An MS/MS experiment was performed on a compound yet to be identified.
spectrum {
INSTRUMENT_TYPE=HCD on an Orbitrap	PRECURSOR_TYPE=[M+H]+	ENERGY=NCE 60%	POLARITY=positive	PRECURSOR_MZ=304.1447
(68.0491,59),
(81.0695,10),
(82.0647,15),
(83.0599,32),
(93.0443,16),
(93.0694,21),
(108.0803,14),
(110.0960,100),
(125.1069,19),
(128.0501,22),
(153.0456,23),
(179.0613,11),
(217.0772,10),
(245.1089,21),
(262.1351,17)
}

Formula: C16H18FN3O2
Smiles: CC(=O)N1CC2CC(C)N(c3nc4ccc(F)cc4o3)C2C1
